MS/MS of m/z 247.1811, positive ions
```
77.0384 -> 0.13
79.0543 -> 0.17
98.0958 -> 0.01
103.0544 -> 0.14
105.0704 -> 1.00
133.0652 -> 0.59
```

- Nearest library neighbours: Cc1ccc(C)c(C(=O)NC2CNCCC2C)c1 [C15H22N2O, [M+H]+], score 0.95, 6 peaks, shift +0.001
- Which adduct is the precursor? [M+H]+
- Anyone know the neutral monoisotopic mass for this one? 246.1732
- Which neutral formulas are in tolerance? C12H23FN2O2 (-2.2 ppm), C15H22N2O (+2.5 ppm), C13H27O2P (-4.2 ppm), C14H27ClO (-5.0 ppm), C8H19FN8 (+8.7 ppm)
- Neutral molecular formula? C15H22N2O
- Major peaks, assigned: 133.0652 C9H9O+; 105.0704 C8H9+; 79.0543 C6H7+
- Identify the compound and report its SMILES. Cc1cc(C)cc(C(=O)N2CCC(CN)CC2)c1
- MS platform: Bruker timsTOF Pro 2
- Energy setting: 40 eV
- Collision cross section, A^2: 162.2
